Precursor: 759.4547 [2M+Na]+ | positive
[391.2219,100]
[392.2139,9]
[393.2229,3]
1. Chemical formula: C20H28N6O
2. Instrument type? Bruker timsTOF Pro 2
3. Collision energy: 40 eV
4. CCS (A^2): 295.1
